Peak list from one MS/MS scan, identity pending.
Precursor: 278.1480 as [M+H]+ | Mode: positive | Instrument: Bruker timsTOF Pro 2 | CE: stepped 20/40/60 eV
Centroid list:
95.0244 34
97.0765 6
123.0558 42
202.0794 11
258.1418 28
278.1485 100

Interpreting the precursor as [M+H]+ gives M = 278.1480 - 1.0073, i.e. 277.1407 Da.
11 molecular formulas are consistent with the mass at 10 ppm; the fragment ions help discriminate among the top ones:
C12H18F3N3O +1.9 ppm, 100%
C10H15N9O +2.8 ppm, 68%
C14H19N3O3 -6.9 ppm, 68%
Result: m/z 258.1418 explained (C12H18F2N3O+, C12H18F3N3O); not explained (C10H15N9O).
Given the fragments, C12H18F3N3O is the most plausible formula (+1.9 ppm; RDBE 4).
Proposed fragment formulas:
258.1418 C12H18F2N3O+, loss of hydrogen fluoride (FH)
202.0794 C8H10F2N3O+, loss of C4H9F
123.0558 C6H7N2O+, loss of C6H12F3N
97.0765 C5H9N2+, loss of C7H10F3NO
95.0244 C4H3N2O+, loss of C8H16F3N
Rough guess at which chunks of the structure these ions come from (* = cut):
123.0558 *C(=O)c1cnn(CC)c1
97.0765 *c1cnn(CC)c1
95.0244 *C(=O)c1cnn(*)c1
What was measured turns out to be FC(F)(F)C(NC(=O)c1cnn(CC)c1)C(C)(C)C, i.e. C12H18F3N3O.
